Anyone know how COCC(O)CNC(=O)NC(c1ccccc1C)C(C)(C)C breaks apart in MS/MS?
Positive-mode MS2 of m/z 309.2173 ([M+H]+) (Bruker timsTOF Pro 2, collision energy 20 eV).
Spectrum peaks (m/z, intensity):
88.0761;55,
105.0704;68,
106.0868;999,
119.0862;35,
161.1334;84,
309.2182;110
Collision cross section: 174.6
